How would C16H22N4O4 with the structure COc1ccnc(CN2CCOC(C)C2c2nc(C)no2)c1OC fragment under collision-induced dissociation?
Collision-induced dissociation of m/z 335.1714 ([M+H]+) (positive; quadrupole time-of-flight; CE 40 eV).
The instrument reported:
84.0454;11 <C4H6NO+>
92.0505;44 <C6H6N+>
98.0612;12 <C5H8NO+>
99.0689;70
122.0613;30 <C7H8NO+>
138.0559;100 <C7H8NO2+>
152.0716;51 <C8H10NO2+>
154.0872;97 <C8H12NO2+>
180.1027;11 <C10H14NO2+>
206.0821;14 <C11H12NO3+>
223.1084;10 <C11H15N2O3+>
251.1399;58 <C13H19N2O3+>
Collision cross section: 174.9
